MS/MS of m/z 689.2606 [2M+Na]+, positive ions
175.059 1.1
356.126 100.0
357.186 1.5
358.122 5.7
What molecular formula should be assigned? C16H20ClN5O. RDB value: 9. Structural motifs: urea, benzene ring, pyrrolidine, aryl chloride. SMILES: CCn1cc(CNC(=O)N2CCCC2c2ccccc2Cl)nn1. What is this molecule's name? 2-(2-chlorophenyl)-N-[(1-ethyl-1H-1,2,3-triazol-4-yl)methyl]pyrrolidine-1-carboxamide. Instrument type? Bruker timsTOF Pro 2. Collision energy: 40 eV. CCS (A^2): 257.5.
